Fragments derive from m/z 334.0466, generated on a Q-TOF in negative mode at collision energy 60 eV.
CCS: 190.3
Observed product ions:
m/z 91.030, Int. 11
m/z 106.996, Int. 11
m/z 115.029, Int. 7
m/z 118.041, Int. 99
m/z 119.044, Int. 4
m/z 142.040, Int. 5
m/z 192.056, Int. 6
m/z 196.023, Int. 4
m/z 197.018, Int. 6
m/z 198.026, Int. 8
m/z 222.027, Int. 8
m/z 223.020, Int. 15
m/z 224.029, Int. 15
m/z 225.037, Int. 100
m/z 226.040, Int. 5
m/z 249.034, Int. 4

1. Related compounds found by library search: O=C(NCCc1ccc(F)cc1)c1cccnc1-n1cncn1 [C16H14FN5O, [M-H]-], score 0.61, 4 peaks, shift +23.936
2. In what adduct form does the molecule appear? [M-H]-
3. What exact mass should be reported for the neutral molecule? 335.0540
4. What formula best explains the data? C15H11F2N3O2S
5. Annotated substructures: carboxylic acid, benzene ring, pyrazole, thiazole
6. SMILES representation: n1(CC(F)F)cc(C=Cc2nc3ccc(C(=O)O)cc3s2)cn1
7. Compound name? 2-{2-[1-(2,2-difluoroethyl)-1H-pyrazol-4-yl]ethenyl}-1,3-benzothiazole-6-carboxylic acid
